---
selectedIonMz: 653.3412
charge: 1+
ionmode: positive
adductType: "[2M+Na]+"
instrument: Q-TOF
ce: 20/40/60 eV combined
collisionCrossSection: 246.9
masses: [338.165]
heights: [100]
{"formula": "C18H22FN3O", "precursor_ion": "C36H44F2N6NaO2+"}
